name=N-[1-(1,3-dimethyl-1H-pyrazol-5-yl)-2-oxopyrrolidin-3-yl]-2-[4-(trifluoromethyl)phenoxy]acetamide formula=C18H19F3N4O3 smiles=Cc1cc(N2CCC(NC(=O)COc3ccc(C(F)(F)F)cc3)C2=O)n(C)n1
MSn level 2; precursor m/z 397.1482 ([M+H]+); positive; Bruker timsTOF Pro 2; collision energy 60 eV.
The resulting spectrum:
80.051 4,
83.062 5 = C4H7N2+,
95.062 9,
96.069 7 = C5H8N2+,
97.077 3 = C5H9N2+,
112.088 4 = C5H10N3+,
124.088 100,
127.036 4,
136.088 5,
138.067 12,
145.027 9 = C7H4F3+,
150.103 12,
165.114 6 = C8H13N4+,
175.037 3 = C8H6F3O+,
178.098 5,
193.109 40
CCS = 197.9
